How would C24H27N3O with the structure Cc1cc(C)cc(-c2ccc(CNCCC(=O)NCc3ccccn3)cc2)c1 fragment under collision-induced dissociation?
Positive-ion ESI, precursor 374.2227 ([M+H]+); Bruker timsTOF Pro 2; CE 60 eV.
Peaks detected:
tall [>30%]: 165.0707 [C13H9+] 195.1177 [C15H15+]
medium [5-30%]: 178.0784 [C14H10+] 179.0862 [C14H11+] 180.0935 [C14H12+]
short [<5%]: 92.0496 [C6H6N+] 109.0762 [C6H9N2+]
Collision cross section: 208.2
